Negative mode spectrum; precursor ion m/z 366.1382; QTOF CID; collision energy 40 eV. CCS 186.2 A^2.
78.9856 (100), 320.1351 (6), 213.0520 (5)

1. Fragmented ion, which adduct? [M+HCOO]-
2. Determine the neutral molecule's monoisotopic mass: 321.1399
3. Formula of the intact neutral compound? C17H23NO3S
4. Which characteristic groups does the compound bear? amide, sulfone, benzene ring
5. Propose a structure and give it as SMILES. CS(=O)(=O)CC1(CNC(=O)C2CCCc3ccccc32)CC1
